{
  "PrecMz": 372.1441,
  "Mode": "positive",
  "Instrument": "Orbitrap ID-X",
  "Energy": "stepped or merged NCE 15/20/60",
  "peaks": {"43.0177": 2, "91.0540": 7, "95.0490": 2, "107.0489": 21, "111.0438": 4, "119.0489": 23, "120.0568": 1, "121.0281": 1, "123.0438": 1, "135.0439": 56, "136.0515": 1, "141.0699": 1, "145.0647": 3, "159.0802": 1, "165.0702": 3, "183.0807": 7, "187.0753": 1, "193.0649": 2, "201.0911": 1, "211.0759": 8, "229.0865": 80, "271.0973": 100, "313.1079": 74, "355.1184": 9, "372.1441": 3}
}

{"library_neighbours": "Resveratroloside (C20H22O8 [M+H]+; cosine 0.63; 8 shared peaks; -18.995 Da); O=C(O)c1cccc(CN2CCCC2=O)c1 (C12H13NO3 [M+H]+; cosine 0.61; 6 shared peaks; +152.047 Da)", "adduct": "[M+NH4]+", "candidate_formulas": "C20H18O6 (-0.2 ppm), C18H20F2O3S (+0.4 ppm), C12H20ClFN4O5 (-1.0 ppm); 52 CHNOPSFCl formulas within 5 ppm", "formula": "C20H18O6", "diagnostic_ions": "91.0540 = benzyl/tropylium", "class": "Phenylpropanoids and polyketides / Stilbenes", "name": "triacetylresveratrol", "smiles": "CC(=O)Oc1ccc(C=Cc2cc(OC(C)=O)cc(OC(C)=O)c2)cc1"}
